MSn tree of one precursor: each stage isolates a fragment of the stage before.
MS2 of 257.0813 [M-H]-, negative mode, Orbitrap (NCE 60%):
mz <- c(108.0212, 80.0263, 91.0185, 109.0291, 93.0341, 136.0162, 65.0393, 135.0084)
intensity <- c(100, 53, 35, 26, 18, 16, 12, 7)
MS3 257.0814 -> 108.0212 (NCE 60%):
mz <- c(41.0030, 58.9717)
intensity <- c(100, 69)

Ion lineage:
C15H13O4- -(C9H9O2)-> C6H4O2-
1. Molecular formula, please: C15H14O4
2. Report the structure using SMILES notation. CC(C(=O)c1ccc(O)cc1O)c1ccc(O)cc1
3. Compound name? O-Desmethylangolensin
